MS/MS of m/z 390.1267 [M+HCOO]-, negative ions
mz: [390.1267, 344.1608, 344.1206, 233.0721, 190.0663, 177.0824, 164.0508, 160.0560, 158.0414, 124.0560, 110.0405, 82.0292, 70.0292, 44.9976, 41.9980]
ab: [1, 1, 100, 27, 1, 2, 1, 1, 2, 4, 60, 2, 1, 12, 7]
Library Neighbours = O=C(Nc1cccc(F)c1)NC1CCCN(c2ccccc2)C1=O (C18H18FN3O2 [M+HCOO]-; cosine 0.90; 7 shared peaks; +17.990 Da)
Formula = C18H17F2N3O2
Groups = lactam, urea, benzene ring, aryl fluoride
Smiles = Cc1cc(N2CCC(NC(=O)Nc3ccc(F)cc3)C2=O)ccc1F
Name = 3-[1-(4-FLUORO-3-METHYLPHENYL)-2-OXOPYRROLIDIN-3-YL]-1-(4-FLUOROPHENYL)UREA
Instrument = Orbitrap ID-X
Collision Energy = NCE 15/20/60 merged
